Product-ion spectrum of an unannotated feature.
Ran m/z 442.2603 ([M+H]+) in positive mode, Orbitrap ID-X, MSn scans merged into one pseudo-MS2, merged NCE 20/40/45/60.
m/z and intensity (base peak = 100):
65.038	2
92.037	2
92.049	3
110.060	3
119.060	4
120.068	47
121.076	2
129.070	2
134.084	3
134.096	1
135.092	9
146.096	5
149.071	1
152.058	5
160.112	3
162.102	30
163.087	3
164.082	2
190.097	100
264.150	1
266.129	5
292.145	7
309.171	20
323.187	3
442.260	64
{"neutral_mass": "441.2529", "fragments": "190.097 C10H12N3O+, 162.102 C9H12N3+, 120.068 C7H8N2+", "formula": "C27H31N5O", "rdbe": "15", "name": "2-(3-PHENYLPIPERAZIN-1-YL)-N-[2-(1,2,3,4-TETRAHYDROISOQUINOLIN-2-YL)ETHYL]PYRIDINE-4-CARBOXAMIDE", "smiles": "O=C(NCCN1CCc2ccccc2C1)c1ccnc(N2CCNC(c3ccccc3)C2)c1"}
